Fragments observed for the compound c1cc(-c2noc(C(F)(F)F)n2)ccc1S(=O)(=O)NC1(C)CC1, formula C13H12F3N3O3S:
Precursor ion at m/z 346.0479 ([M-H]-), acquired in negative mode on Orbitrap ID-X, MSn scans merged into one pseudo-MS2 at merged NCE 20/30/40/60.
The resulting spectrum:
strong (>30%): 68.9956 136.9966 143.0614 170.0724
medium (5-30%): 41.0144 86.9998 116.0377 130.0537 132.0323 144.0688 156.0569 168.0568 184.0879 185.0953 346.0474
weak (<5%): 155.0490
